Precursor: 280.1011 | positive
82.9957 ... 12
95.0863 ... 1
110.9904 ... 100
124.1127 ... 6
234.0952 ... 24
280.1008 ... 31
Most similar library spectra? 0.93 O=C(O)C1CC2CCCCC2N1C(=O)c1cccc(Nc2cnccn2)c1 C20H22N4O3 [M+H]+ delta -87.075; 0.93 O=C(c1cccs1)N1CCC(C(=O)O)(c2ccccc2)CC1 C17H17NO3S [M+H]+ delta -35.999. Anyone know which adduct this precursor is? [M+H]+. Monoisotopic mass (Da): 279.0929. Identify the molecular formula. C14H17NO3S. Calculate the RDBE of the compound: 7. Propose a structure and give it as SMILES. O=C(c1ccsc1)N1CC2CCCCC2(C(=O)O)C1. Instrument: Bruker timsTOF Pro 2. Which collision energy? 20/40/60 eV combined. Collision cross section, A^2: 162.2.
